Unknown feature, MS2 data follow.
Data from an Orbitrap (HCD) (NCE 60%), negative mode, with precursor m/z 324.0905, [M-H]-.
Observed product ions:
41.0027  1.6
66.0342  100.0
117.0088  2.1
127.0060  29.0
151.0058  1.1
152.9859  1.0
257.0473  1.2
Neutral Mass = 325.0982
Precursor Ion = C18H15ClN3O-
Fragments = 66.0342 C4H4N-
Formula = C18H16ClN3O
Rdbe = 12
Groups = amide; benzene ring; pyridine; aryl chloride
Name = EiM08-39230
Smiles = N(C(=O)CC(c1ccccc1)n1cccc1)c1ccc(Cl)nc1
